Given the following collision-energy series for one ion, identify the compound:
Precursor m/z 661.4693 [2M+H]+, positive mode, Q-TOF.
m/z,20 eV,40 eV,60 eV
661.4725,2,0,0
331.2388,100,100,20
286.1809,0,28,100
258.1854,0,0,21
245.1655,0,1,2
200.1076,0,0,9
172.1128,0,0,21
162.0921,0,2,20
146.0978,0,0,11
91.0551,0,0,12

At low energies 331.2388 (C20H31N2O2+) dominates the spectrum; 286.1809 (C18H24NO2+) does so at high energies.
MolecularFormula:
C20H30N2O2
Structure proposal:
CN(C)Cc1ccc(C(=O)N2CCC(OC3CCCC3)CC2)cc1
